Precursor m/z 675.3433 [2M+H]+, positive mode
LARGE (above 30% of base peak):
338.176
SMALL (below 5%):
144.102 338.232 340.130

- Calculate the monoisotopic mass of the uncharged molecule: 337.1678
- Neutral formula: C21H23NO3
- Which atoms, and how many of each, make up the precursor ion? C42H47N2O6+
- Major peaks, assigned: 338.176 C21H24NO3+
- Putative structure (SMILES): CC1CN(C(=O)C2CC2c2ccc3ccccc3c2)CC1CC(=O)O
- Instrument: Bruker timsTOF Pro 2
- CE: 20 eV
- Collision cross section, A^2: 256.8
